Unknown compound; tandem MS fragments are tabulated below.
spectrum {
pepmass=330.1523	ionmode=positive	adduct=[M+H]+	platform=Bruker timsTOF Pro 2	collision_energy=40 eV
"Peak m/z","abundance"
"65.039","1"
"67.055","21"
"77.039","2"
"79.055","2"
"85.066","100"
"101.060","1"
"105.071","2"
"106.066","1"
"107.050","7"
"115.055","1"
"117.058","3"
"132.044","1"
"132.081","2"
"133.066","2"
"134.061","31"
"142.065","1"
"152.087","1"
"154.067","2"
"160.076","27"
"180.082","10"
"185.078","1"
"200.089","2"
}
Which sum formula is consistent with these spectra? C16H21F2NO4
Tentative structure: Cc1cccc(OC(F)F)c1NC(=O)C(C)OCC1CCCO1
